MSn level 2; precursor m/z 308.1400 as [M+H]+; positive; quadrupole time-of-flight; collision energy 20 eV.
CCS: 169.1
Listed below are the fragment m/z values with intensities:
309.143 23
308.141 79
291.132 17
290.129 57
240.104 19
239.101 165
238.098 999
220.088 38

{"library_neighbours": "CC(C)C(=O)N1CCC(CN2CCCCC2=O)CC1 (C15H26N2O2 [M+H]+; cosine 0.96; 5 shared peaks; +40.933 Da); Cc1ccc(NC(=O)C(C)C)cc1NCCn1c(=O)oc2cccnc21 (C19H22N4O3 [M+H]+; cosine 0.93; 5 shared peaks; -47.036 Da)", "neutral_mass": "307.1321", "candidate_formulas": "C10H19ClFN7O (+1.2 ppm), C18H17N3O2 (+2.1 ppm), C10H22ClN7S (-6.1 ppm); 31 CHNOPSFCl formulas within 10 ppm", "formula": "C18H17N3O2", "neutral_losses": "H2O (water) to 290.129", "smiles": "CC(C)C(=O)Nc1ccccc1-c1nc2ccccc2[nH]c1=O"}
